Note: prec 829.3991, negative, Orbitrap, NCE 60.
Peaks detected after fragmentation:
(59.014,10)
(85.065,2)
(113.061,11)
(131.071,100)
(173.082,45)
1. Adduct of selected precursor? [M+Cl]-
2. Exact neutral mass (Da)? 794.4300
3. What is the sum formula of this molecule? C38H66O17
4. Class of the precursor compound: Hexacarboxylic acids and derivatives
5. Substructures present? ester, alcohol
6. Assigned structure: CCC(C)C(OC(C)=O)C(=O)OC(C(=O)OC(C(=O)OC(C(=O)OC(C(=O)OCC(O)C(O)C(O)C(O)CO)C(C)CC)C(C)CC)C(C)CC)C(C)CC
